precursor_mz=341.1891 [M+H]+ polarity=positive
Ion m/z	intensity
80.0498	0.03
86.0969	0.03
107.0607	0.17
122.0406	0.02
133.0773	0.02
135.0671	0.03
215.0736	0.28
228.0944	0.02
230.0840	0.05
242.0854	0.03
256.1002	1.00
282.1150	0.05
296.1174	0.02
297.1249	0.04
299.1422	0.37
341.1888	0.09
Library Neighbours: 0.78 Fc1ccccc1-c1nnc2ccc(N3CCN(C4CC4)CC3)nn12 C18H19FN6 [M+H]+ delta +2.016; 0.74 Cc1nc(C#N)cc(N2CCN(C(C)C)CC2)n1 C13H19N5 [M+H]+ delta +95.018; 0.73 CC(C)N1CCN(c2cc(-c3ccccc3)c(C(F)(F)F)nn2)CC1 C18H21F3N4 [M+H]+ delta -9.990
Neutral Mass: 340.1812
Candidate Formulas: C12H29ClN6OS (+1.8 ppm), C18H21FN6 (+1.9 ppm), C10H22F6N6 (+2.4 ppm), C14H27ClF2N4O (-6.8 ppm); 41 CHNOPSFCl formulas within 10 ppm
Formula: C18H21FN6
Fragments: 299.1422 C15H16FN6+, 256.1002 C13H11FN5+, 215.0736 C11H8FN4+
Rdbe: 11
Smiles: c1cc2nnc(-c3ccccc3F)n2nc1N1CCN(C(C)C)CC1
Name: 1-[3-(2-fluorophenyl)-[1,2,4]triazolo[4,3-b]pyridazin-6-yl]-4-(propan-2-yl)piperazine
Instrument: Bruker timsTOF Pro 2
Collision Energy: 40 eV
Ccs: 179.9
